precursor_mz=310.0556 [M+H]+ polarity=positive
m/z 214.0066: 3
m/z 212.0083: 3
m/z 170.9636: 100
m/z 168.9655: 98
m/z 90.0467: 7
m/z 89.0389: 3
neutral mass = 309.0477
formula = C13H16BrN3O
smiles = C(c1ccccc1Br)N(C)Cc1noc(CC)n1
instrument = Bruker timsTOF Pro 2
collision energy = 40 eV
ccs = 158.5
